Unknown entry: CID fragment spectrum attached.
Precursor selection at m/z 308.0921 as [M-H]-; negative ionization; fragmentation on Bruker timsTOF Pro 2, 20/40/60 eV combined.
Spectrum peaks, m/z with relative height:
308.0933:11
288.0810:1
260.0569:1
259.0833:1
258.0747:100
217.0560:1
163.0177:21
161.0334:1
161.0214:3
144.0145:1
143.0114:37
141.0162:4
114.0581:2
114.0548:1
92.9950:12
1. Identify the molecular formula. C13H15F4NO3
2. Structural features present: amide, alcohol, benzene ring, trifluoromethyl, aryl fluoride
3. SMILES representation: CCC(CO)(CO)NC(=O)c1cc(C(F)(F)F)ccc1F
4. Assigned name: N-(2-ethyl-1,3-dihydroxypropan-2-yl)-2-fluoro-5-(trifluoromethyl)benzamide
